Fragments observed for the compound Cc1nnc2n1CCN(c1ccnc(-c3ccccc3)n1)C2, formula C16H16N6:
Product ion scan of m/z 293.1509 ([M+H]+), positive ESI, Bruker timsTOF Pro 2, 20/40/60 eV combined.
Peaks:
strong (>30%): 293.1513 198.1032
medium (5-30%): 155.0609 196.0879 104.0497 95.0603 96.0558
weak (<5%): 265.1451 70.0650 171.0920 210.1023 239.1298
CCS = 175.0
